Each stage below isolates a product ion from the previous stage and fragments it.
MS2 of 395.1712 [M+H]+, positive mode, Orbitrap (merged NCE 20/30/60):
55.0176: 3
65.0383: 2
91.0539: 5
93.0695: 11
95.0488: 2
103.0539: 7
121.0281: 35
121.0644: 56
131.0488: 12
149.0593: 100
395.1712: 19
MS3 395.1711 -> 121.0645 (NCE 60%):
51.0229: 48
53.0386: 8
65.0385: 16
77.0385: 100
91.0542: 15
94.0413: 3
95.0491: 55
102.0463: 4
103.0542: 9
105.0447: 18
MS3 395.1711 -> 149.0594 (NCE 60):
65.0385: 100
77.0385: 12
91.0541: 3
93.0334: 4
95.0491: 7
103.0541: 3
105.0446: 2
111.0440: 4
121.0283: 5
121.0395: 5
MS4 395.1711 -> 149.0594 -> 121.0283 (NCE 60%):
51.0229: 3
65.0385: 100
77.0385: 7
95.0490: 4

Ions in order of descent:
C21H23N4O4+ -(C13H14N4O3)-> C8H9O+
C21H23N4O4+ -(C12H14N4O2)-> C9H9O2+ -(C2H4)-> C7H5O2+
{"formula": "C21H22N4O4", "smiles": "CCOc1ccccc1C(=O)N1CCC(n2c(=O)[nH]c3ncccc3c2=O)CC1"}
